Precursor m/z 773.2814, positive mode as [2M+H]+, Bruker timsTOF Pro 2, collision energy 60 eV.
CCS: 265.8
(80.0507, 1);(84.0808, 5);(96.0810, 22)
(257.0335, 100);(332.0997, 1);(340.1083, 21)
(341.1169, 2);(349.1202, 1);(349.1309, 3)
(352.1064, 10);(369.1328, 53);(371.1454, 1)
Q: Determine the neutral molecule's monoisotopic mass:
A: 386.1366
Q: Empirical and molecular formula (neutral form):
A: C17H18F4N4O2
Q: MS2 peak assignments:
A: 369.1328 C17H17F4N4O+, 257.0335 C11H5F4N2O+, 96.0810 C6H10N+
Q: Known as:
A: 4-(aminomethyl)-1-[1-(2-fluorophenyl)-5-(trifluoromethyl)-1H-pyrazole-4-carbonyl]piperidin-4-ol
Q: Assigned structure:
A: NCC1(O)CCN(C(=O)c2cnn(-c3ccccc3F)c2C(F)(F)F)CC1
